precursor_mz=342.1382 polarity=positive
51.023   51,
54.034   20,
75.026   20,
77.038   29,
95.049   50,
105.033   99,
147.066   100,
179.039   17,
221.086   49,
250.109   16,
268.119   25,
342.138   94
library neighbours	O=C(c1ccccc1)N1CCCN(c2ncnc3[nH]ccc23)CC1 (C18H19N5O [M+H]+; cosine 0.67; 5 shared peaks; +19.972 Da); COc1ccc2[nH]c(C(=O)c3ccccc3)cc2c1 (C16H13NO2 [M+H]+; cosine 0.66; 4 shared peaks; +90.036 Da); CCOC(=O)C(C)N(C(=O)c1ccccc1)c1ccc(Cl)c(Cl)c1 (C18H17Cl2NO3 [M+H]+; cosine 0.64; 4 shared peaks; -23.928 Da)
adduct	[M+H]+
formula	C17H19N5OS
fragments	268.119 C14H14N5O+; 221.086 C10H13N4S+; 147.066 C7H7N4+; 105.033 C7H5O+; 77.038 C6H5+
diagnostic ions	105.033 = benzoyl, 77.038 = phenyl
smiles	c1ccccc1C(=O)NCCc1nnc2ccc(SC(C)C)nn12
instrument	Orbitrap ID-X, MSn scans merged into one pseudo-MS2
collision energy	stepped or merged NCE 20/30/40/60
